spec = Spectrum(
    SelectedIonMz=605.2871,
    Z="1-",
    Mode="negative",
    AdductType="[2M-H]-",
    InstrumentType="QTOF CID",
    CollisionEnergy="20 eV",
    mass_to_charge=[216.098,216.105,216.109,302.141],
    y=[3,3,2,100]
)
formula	C17H21NO4
fragments	302.141 C17H20NO4-
rdbe	8
groups	carboxylic acid; amide; benzene ring
smiles	CC(CN(C(=O)c1ccc2c(c1)CCOC2)C1CC1)C(=O)O
name	3-[N-cyclopropyl-1-(3,4-dihydro-1H-2-benzopyran-6-yl)formamido]-2-methylpropanoic acid
